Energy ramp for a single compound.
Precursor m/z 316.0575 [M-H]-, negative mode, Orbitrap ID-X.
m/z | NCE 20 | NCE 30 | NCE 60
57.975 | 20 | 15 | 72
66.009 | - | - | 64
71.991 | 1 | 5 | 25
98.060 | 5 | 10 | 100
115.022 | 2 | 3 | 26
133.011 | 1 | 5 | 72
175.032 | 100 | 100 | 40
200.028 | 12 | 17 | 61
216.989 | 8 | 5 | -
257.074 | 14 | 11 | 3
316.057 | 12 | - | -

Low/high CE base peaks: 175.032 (C9H7N2S-) / 98.060 (C5H8NO-).
{"fragments": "175.032 C9H7N2S-; 98.060 C5H8NO-; 71.991 C2H2NS-; 57.975 CNS-", "formula": "C15H15N3OS2", "name": "N-[(4-phenyl-1,3-thiazol-2-yl)carbamothioyl]cyclobutanecarboxamide", "smiles": "O=C(NC(=S)Nc1nc(-c2ccccc2)cs1)C1CCC1"}
